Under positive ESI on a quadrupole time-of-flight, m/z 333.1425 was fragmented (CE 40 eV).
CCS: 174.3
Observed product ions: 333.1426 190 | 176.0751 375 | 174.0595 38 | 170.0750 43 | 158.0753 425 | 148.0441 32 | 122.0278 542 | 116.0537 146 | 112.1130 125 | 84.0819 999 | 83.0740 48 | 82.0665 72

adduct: [M+H]+
formula: C13H24N4O2S2
smiles: CCS(=O)(=O)N1CCC(Nc2nc(C(C)(C)C)ns2)CC1
